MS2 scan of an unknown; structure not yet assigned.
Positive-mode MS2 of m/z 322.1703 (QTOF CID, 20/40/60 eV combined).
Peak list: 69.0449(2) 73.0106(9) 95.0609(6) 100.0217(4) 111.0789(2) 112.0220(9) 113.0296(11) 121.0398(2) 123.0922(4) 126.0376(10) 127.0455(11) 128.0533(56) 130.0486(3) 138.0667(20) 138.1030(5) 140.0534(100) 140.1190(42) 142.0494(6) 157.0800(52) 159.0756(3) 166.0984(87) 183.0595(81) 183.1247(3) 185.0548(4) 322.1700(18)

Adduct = [M+H]+
Neutral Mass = 321.1623
Precursor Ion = C15H24N5OS+
Fragments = 183.0595 C8H11N2OS+; 166.0984 C8H12N3O+; 140.0534 C7H10NS+
Formula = C15H23N5OS
Rdbe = 7
Groups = urea, pyrazole, thiazole
Smiles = n1c(C)c(NC(=O)NCC(C)c2nc(C)cs2)c(C)n1CC
